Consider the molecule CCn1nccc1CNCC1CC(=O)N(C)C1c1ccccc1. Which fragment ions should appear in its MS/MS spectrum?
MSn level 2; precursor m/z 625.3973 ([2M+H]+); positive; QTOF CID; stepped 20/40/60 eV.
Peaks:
S 30-100%:
109.0765	313.2017
M 5-30%:
81.0447	95.0621
